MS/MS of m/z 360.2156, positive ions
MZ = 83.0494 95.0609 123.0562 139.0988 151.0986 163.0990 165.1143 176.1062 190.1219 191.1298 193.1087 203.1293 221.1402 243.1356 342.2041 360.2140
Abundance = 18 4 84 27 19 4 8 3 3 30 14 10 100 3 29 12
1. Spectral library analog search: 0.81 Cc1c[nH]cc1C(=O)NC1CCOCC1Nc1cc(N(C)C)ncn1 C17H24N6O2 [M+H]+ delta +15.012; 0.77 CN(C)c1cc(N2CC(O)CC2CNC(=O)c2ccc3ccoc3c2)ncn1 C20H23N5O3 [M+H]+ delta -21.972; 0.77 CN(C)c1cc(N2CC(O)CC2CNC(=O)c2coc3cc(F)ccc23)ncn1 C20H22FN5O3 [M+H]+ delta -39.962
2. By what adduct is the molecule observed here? [M+H]+
3. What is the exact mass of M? 359.2070
4. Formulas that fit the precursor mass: C17H25N7O2 (+3.8 ppm), C10H30FN9S2 (+9.4 ppm), C18H34NO2PS (+9.8 ppm); 34 CHNOPSFCl formulas within 10 ppm
5. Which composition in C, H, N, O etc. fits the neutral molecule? C17H25N7O2
6. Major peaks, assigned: 342.2041 C17H24N7O+; 221.1402 C11H17N4O+; 193.1087 C9H13N4O+; 191.1298 C10H15N4+; 151.0986 C7H11N4+; 139.0988 C6H11N4+; 123.0562 C6H7N2O+; 83.0494 C5H7O+
7. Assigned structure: Cc1cn(C)nc1C(=O)NC1CCOCC1Nc1cc(N(C)C)ncn1
8. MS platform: Bruker timsTOF Pro 2
9. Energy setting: 40 eV
10. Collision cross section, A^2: 189.7
